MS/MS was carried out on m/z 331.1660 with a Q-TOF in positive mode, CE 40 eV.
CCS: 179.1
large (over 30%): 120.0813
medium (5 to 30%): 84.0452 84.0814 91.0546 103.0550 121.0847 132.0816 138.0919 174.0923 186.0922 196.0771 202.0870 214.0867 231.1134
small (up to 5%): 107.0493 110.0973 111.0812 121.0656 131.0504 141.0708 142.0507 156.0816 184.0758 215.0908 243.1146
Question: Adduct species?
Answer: [M+H]+
Question: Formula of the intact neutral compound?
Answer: C18H22N2O4
Question: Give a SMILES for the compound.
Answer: C(=O)(O)C(Cc1ccccc1)NC(=O)C1CC(=O)N(CC2CC2)C1
